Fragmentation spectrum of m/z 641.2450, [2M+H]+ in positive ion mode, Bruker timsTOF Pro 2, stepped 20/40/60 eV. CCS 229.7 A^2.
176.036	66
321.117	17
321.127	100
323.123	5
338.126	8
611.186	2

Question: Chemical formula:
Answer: C16H20N2O3S
Question: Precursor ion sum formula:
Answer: C32H41N4O6S2+
Question: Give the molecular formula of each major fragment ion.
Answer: 176.036 C9H6NO3+
Question: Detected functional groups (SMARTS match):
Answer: amide, lactam, thioether, benzene ring
Question: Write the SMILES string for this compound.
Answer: CCSC1CCCC1NC(=O)c1cccc2c1NC(=O)CO2
